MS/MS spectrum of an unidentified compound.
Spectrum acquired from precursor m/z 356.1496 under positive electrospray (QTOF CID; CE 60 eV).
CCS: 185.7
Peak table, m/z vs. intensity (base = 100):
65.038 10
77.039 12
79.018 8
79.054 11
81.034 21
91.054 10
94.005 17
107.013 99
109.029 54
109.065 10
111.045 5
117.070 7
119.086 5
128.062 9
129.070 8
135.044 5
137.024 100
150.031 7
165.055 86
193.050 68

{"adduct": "[M+H]+", "neutral_mass": "355.1420", "precursor_ion": "C20H22NO5+", "fragments": "193.050 C10H9O4+, 165.055 C9H9O3+, 137.024 C7H5O3+, 109.029 C6H5O2+, 107.013 C6H3O2+, 94.005 C5H2O2+, 79.054 C6H7+, 77.039 C6H5+", "diagnostic_ions": "91.054 = benzyl/tropylium; 77.039 = phenyl", "formula": "C20H21NO5", "rdbe": "11", "groups": "amide, alcohol, methoxy, benzene ring", "smiles": "COc1cc(C(=O)N2CCc3ccccc3C2CO)cc2c1OCCO2", "name": "[2-(8-methoxy-2,3-dihydro-1,4-benzodioxine-6-carbonyl)-1,2,3,4-tetrahydroisoquinolin-1-yl]methanol"}
